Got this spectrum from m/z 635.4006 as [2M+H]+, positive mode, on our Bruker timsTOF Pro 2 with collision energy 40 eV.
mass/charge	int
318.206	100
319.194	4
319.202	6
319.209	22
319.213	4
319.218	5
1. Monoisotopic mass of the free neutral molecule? 317.1964
2. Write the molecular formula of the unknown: C15H23N7O
3. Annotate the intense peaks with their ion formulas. 318.206 C15H24N7O+
